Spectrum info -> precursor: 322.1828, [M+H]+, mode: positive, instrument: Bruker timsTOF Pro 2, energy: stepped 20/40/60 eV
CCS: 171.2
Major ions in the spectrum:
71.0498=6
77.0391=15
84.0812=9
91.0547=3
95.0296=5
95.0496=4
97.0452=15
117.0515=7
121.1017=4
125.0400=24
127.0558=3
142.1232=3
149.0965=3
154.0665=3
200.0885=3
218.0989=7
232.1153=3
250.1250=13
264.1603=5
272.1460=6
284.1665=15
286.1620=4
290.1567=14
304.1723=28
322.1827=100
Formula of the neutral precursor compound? C15H25F2NO4
Please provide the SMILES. COCC1CN(C(=O)C(F)(F)C2(O)CCCC2)CC(C)(C)O1
